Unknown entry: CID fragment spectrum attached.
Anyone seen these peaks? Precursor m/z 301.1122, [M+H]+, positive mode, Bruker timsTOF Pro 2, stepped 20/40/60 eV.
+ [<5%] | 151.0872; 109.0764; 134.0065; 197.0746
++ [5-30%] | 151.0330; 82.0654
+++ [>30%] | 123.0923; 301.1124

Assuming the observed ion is [M+H]+, M is 301.1122 - 1.0073 = 300.1049 Da.
Mass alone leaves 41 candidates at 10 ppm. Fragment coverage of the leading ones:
C9H15F3N4O4 +1.3 ppm, 100%
C15H16N4OS +1.5 ppm, 100%
C12H14F2N4O3 +5.1 ppm, 100%
C8H13FN10S +6.6 ppm, 100%
C11H16N4O6 -6.9 ppm, 100%
Candidates C15H16N4OS and C11H16N4O6 share identical fragment coverage; final call C15H16N4OS (+1.5 ppm, RDBE 10).
Diagnostic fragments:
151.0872 C8H11N2O+, loss of C7H6N2S
151.0330 C7H7N2S+, loss of C8H10N2O
123.0923 C7H11N2+, loss of C8H6N2OS
Structural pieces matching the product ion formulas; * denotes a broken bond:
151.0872 *C(=O)Cc1c(C)nn(C)c1C
151.0330 *Nc1ccc2nscc2c1
123.0923 *Cc1c(C)nn(C)c1C
Top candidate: N-(2,1-benzothiazol-5-yl)-2-(1,3,5-trimethyl-1H-pyrazol-4-yl)acetamide, C15H16N4OS, SMILES Cc1nn(C)c(C)c1CC(=O)Nc1ccc2nscc2c1
